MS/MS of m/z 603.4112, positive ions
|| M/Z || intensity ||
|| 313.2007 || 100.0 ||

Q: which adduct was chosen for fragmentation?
[2M+Na]+
Formula:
C16H26N4O
MS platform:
Bruker timsTOF Pro 2
Energy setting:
stepped 20/40/60 eV
Collision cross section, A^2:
237.2
